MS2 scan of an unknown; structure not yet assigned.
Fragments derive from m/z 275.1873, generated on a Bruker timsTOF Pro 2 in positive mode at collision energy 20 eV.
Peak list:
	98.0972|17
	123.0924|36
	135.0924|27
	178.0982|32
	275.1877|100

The [M+H]+ assignment implies a neutral mass of 275.1873 - 1.0073 = 274.1800 Da.
With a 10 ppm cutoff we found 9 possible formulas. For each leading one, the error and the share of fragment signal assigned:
C12H23FN4O2 -1.8 ppm, 48%
C15H22N4O +2.4 ppm, 100%
C8H19FN10 +8.0 ppm, 72%
Given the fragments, C15H22N4O is the most plausible formula (+2.4 ppm; RDBE 7).
Assign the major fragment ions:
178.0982 C9H12N3O+, loss of C6H11N
135.0924 C8H11N2+, loss of C7H12N2O
123.0924 C7H11N2+, loss of C8H12N2O
98.0972 C6H12N+, loss of C9H11N3O
Possible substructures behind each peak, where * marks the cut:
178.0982 *C(=O)NCc1c(C2CC2)cnn1C
135.0924 *Cc1c(C2CC2)cnn1C
123.0924 *c1c(C2CC2)cnn1C
98.0972 *NC1C2CCCC21
Answer: C15H22N4O, C1(c2cnn(C)c2CNC(=O)NC2C3CCCC32)CC1
